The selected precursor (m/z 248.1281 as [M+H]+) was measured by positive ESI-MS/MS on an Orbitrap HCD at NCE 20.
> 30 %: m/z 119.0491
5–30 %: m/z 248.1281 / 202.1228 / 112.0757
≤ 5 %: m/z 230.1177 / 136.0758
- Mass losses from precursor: CH2O2 (formic acid (or H2O + CO)) to 202.1228
- Anyone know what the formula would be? C14H17NO3
- Predicted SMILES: Cc1cccc(C(=O)NC2CCC(C(=O)O)C2)c1
